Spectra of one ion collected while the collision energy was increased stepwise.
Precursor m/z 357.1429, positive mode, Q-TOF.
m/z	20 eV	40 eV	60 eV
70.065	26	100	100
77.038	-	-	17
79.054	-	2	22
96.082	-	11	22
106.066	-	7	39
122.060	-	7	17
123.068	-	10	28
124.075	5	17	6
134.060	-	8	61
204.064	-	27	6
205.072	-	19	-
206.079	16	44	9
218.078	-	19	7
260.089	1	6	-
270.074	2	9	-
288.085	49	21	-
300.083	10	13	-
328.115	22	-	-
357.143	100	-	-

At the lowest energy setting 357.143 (C17H20F3N2O3+) is the base peak; at the highest, 70.065 (C4H8N+) is.
What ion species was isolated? [M+H]+
Fragment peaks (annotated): 328.115 C16H17F3NO3+, 288.085 C13H13F3NO3+, 206.079 C9H11F3NO+, 205.072 C9H10F3NO+, 204.064 C11H10NO3+, 134.060 C8H8NO+, 124.075 C7H10NO+, 123.068 C7H9NO+
Which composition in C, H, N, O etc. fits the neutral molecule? C17H19F3N2O3
Output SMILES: Cc1ccc(NC(=O)C2CC(=O)N(C3CC3)C2)c(OCC(F)(F)F)c1
